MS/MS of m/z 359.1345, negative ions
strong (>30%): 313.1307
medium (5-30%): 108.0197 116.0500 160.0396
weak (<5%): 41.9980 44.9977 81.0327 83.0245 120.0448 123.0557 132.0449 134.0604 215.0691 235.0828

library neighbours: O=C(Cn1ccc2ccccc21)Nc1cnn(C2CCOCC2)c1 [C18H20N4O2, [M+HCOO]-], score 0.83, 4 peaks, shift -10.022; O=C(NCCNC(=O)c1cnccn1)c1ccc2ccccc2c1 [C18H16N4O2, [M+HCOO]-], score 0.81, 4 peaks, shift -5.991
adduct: [M+HCOO]-
formula: C16H18N4O3
smiles: O=C(CNC(=O)c1ccccc1)Nc1cnn(C2CCOC2)c1
instrument: Orbitrap ID-X
collision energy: merged NCE 15/20/60
